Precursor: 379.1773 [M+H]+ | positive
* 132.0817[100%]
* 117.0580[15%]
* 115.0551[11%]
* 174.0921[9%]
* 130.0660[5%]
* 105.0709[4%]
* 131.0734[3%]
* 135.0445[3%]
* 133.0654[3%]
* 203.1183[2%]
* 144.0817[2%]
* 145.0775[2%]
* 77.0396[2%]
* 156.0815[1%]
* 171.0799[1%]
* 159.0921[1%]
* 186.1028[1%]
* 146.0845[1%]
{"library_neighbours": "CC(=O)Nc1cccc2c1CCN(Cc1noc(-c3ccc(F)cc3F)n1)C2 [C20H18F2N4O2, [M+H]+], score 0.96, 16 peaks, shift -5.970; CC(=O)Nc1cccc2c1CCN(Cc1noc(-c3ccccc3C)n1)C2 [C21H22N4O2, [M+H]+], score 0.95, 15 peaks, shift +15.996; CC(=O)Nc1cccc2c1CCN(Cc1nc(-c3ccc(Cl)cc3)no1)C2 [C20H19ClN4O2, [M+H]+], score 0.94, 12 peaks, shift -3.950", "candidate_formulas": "C21H22N4O3 (+2.2 ppm), C11H23FN10O2S (-2.6 ppm), C18H32ClO4P (-7.0 ppm); 88 CHNOPSFCl formulas within 10 ppm", "formula": "C21H22N4O3", "fragments": "174.0921 C11H12NO+, 132.0817 C9H10N+, 131.0734 C9H9N+, 130.0660 C9H8N+, 117.0580 C8H7N+, 115.0551 C9H7+, 105.0709 C8H9+", "rdbe": "13", "groups": "amide, methoxy, tertiary amine, benzene ring", "smiles": "COc1ccc(-c2nc(CN3CCc4c(cccc4NC(C)=O)C3)no2)cc1", "name": "N-(2-{[5-(4-methoxyphenyl)-1,2,4-oxadiazol-3-yl]methyl}-1,2,3,4-tetrahydroisoquinolin-5-yl)acetamide", "instrument": "Bruker timsTOF Pro 2", "collision_energy": "60 eV", "ccs": "198.5"}
